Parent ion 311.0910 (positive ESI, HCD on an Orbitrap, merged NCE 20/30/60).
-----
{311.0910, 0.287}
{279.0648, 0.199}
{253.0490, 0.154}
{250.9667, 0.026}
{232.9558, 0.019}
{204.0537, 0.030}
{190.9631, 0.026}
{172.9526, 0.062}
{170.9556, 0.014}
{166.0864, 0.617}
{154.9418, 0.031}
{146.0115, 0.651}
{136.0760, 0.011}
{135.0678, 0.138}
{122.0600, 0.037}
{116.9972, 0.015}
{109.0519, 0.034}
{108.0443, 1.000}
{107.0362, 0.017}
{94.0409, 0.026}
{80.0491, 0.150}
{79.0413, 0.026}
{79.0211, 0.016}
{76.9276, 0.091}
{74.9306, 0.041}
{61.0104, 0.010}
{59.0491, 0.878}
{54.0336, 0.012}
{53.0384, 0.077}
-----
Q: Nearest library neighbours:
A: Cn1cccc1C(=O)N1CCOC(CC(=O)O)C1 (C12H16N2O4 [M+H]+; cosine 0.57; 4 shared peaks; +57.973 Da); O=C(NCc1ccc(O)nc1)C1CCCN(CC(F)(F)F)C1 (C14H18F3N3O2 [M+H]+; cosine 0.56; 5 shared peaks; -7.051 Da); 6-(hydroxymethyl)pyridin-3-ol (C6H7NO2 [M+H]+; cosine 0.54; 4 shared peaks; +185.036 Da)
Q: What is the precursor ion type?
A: [M+H]+
Q: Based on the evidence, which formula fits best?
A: C13H15ClN4O3
Q: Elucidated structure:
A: COCCOc1ccc(CNc2cn[nH]c(=O)c2Cl)cn1
